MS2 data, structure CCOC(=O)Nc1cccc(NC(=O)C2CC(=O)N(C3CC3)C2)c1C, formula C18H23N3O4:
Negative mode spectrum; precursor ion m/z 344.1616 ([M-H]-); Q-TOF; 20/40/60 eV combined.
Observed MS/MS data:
138.0562/0.09 "C7H8NO2-", 147.0567/0.59 "C8H7N2O-", 150.0561/0.07 "C8H8NO2-", 183.0552/0.03 "C11H7N2O-", 186.0554/0.03 "C11H8NO2-", 201.0666/0.05 "C11H9N2O2-", 229.0625/0.19 "C12H9N2O3-", 255.1145/0.14 "C15H15N2O2-", 298.1203/1.00 "C16H16N3O3-", 344.1621/0.78 "C18H22N3O4-"
Ion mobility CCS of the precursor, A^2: 194.6
